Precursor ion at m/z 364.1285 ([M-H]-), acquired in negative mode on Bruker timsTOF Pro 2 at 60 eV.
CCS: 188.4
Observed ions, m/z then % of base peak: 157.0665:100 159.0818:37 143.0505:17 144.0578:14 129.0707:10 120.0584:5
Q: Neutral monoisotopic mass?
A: 365.1351
Q: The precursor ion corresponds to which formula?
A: C18H17F3N3O2-
Q: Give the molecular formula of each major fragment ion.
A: 159.0818 C11H11O-; 143.0505 C10H7O-; 129.0707 C10H9-
Q: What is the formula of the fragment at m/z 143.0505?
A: C10H7O-
Q: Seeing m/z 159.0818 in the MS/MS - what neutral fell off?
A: C7H6F3N3O
Q: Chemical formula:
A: C18H18F3N3O2
Q: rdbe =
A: 10
Q: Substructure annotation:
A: amide; benzene ring; furan; pyrazole; trifluoromethyl
Q: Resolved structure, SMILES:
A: Cc1c(C(F)(F)F)nn(C)c1NC(=O)c1oc2c(C)ccc(C)c2c1C
